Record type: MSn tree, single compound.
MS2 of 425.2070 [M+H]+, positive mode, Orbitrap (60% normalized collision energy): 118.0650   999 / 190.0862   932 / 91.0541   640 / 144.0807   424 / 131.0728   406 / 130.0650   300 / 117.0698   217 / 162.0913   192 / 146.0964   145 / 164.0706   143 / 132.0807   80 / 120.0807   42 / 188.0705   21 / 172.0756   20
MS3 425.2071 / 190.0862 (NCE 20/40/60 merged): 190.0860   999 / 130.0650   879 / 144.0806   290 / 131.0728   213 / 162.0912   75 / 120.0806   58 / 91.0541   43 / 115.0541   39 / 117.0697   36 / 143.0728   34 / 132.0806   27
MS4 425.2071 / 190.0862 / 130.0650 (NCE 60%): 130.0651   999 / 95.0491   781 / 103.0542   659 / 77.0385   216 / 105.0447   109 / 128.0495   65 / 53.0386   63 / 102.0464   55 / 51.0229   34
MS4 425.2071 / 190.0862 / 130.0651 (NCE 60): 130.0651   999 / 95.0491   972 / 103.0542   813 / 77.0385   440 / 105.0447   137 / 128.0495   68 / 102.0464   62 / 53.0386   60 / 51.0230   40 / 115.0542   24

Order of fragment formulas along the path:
C24H29N2O5+, minus C13H17NO3 gives C11H12NO2+, minus C2H4O2 gives C9H8N+
C24H29N2O5+, minus C13H17NO3 gives C11H12NO2+, minus C2H4O2 gives C9H8N+
What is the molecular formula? C24H28N2O5. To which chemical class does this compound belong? Organic acids and derivatives > Carboxylic acids and derivatives > Amino acids, peptides, and analogues. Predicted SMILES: CCOC(=O)C(CCc1ccccc1)NC1CCc2ccccc2N(CC(=O)O)C1=O. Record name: benazepril.
